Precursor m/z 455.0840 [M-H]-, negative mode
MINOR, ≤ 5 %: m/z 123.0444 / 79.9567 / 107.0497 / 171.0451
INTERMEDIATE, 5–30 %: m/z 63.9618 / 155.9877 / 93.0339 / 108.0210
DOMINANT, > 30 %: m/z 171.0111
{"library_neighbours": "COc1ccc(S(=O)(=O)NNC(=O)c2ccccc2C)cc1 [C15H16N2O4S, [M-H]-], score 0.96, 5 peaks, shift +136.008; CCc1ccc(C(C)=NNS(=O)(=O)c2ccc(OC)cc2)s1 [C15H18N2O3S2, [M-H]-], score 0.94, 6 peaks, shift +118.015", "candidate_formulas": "C23H21ClN2O4S (+0.5 ppm), C12H17F5N4O9 (-0.6 ppm), C13H22ClN6O8P (-2.7 ppm); 190 CHNOPSFCl formulas within 5 ppm", "formula": "C23H21ClN2O4S", "smiles": "COc1ccc(S(=O)(=O)N2CCCc3cc(NC(=O)c4ccccc4Cl)ccc32)cc1", "instrument": "Orbitrap ID-X", "collision_energy": "NCE 60%"}
